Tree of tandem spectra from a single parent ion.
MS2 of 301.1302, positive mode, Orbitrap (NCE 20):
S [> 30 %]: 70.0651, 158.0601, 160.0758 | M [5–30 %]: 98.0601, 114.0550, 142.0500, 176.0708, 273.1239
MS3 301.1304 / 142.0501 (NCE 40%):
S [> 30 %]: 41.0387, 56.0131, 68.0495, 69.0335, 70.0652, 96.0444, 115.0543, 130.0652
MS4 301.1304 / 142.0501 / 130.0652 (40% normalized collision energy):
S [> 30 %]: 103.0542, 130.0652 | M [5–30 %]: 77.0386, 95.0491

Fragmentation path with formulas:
C15H17N4O3+, minus C9H9N3 gives C6H8NO3+
adduct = [M+H]+
formula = C15H16N4O3
smiles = Cc1cccc(-n2cc(C(=O)N3CCC(C(=O)O)C3)nn2)c1
